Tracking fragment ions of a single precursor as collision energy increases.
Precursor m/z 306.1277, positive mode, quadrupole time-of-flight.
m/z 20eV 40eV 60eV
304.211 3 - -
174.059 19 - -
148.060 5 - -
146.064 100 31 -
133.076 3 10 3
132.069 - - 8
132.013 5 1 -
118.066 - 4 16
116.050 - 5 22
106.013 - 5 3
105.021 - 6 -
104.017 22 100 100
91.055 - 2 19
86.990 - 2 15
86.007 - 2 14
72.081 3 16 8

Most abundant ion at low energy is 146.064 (C6H12NOS+); at high energy it is 104.017 (C3H6NOS+).
Question: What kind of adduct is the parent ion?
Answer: [M+H]+
Question: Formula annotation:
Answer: C15H19N3O2S
Question: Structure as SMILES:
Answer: Cc1ccccc1-c1noc(CSCC(=O)NC(C)C)n1
